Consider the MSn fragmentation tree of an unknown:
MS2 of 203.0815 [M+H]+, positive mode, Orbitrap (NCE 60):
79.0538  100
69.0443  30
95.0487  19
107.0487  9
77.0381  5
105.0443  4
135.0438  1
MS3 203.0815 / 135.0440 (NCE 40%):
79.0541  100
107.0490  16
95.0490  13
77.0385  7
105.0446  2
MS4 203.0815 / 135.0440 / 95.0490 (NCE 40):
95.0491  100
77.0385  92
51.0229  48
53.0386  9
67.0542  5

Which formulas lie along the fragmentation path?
C11H11N2O2+, minus C3H4N2 gives C8H7O2+, minus C2O gives C6H7O+
formula	C11H10N2O2
smiles	O=C(O)C(c1ccccc1)n1cccn1
